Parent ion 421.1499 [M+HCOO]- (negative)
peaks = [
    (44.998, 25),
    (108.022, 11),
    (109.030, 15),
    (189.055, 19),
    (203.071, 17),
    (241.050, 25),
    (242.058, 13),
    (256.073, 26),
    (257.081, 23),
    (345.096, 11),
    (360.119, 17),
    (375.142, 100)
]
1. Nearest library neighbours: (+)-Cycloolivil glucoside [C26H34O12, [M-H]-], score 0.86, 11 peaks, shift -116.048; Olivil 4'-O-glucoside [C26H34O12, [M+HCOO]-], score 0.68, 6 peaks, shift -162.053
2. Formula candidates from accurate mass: C15H25ClN4O5 (+0.9 ppm), C20H24O7 (-1.3 ppm), C11H26F2N6O2S2 (-2.6 ppm), C9H20F4N10S (-3.3 ppm); 54 CHNOPSFCl formulas within 5 ppm
3. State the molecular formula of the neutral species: C20H24O7
4. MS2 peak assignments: 375.142 C20H23O7-; 256.073 C15H12O4-; 241.050 C14H9O4-
5. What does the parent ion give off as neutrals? CH2O2 (formic acid from the adduct) to 375.142
6. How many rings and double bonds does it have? 9
7. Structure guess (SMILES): COc1cc(C2c3cc(O)c(OC)cc3CC(O)(CO)C2CO)ccc1O
8. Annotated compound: Cycloolivil
9. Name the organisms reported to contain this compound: Cerbera manghas, Olea capensis, Stereospermum kunthianum, Olea europaea and others
10. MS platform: Orbitrap ID-X, MSn scans merged into one pseudo-MS2
11. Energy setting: stepped or merged NCE 15/20/40/60
